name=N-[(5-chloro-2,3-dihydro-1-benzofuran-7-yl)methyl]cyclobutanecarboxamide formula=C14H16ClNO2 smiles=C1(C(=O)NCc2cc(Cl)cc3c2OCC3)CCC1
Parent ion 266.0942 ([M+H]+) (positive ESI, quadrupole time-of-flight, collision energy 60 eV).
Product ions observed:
167.026	73
139.032	391
132.057	95
131.050	83
104.062	495
103.055	961
102.047	95
77.039	999
CCS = 160.7
